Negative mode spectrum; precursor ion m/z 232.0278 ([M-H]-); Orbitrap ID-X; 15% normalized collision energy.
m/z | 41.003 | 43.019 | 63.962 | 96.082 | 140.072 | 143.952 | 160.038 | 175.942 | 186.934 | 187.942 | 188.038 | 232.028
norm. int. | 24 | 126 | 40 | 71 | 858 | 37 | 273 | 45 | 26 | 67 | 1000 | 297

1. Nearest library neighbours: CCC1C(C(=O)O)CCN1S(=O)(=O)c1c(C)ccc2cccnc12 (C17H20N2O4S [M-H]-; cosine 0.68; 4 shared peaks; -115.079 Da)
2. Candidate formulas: C9H4FN5O2 (+0.7 ppm), C11H8ClN3O (-2.2 ppm), C8H11NO5S (-3.1 ppm), C6H5F2N5O3 (-4.2 ppm); 8 CHNOPSFCl formulas within 5 ppm
3. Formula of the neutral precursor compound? C8H11NO5S
4. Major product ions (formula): 188.038 C7H10NO3S-; 140.072 C7H10NO2-; 96.082 C6H10N-; 63.962 O2S-; 43.019 C2H3O-
5. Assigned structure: CC1(C)C(C(=O)O)N2C(=O)CC2S1(=O)=O
6. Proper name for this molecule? Sulbactam
